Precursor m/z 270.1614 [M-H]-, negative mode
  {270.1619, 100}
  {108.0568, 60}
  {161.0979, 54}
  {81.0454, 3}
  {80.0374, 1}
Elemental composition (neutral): C16H21N3O. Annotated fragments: 161.0979 C11H13O-, 108.0568 C5H6N3-, 81.0454 C4H5N2-. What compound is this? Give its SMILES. c1cnc(CNCC2(c3ccccc3)CCOCC2)[nH]1. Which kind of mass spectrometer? Bruker timsTOF Pro 2. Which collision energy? 20 eV. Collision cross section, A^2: 167.7.
